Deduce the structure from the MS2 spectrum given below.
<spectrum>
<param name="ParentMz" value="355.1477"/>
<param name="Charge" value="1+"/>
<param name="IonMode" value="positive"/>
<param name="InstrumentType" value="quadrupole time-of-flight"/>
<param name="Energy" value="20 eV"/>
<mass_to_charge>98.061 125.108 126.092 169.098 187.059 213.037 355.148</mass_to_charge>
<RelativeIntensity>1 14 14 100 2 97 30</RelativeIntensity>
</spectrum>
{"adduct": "[M+H]+", "formula": "C20H22N2O2S", "rdbe": "11", "smiles": "O=C(NCCCN1CCCC1=O)c1cc2c(s1)-c1ccccc1CC2"}
